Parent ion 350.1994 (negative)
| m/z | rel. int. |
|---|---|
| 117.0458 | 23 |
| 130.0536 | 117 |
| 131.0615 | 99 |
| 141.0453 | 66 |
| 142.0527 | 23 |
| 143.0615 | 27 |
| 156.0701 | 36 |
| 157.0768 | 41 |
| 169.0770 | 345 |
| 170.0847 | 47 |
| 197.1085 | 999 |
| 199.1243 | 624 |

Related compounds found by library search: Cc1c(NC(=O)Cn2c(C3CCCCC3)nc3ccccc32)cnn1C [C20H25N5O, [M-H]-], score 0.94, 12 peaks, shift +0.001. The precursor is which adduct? [M-H]-. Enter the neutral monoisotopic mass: 351.2059. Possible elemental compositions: C20H25N5O (+2.2 ppm), C20H33NS2 (+3.5 ppm), C16H31ClFN3O2 (-6.3 ppm); 23 CHNOPSFCl formulas within 10 ppm. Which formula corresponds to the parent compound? C20H25N5O. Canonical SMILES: Cc1nn(C)cc1NC(=O)Cn1c(C2CCCCC2)nc2ccccc21. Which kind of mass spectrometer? Bruker timsTOF Pro 2. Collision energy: 60 eV. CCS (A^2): 193.2.
